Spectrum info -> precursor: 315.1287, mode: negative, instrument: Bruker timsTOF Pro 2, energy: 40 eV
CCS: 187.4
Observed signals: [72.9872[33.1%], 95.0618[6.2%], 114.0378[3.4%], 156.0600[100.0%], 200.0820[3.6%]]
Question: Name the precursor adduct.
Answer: [M-H]-
Question: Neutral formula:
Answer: C16H20N4OS
Question: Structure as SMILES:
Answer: CC(C)Cc1nnc(NC(=O)NC2Cc3ccccc3C2)s1
Question: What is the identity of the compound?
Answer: 1-(2,3-dihydro-1H-inden-2-yl)-3-[5-(2-methylpropyl)-1,3,4-thiadiazol-2-yl]urea
